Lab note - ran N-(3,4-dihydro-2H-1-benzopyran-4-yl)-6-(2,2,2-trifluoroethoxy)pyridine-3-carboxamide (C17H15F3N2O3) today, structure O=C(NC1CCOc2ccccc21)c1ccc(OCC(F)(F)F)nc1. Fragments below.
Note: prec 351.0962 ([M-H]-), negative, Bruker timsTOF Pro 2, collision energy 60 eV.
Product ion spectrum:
ProductMz I
68.995    39
76.019    21
93.022    76
93.035    53
99.006    22
118.030   72
119.026   5
121.017   16
211.052   57
212.035   10
239.047   100
240.063   4
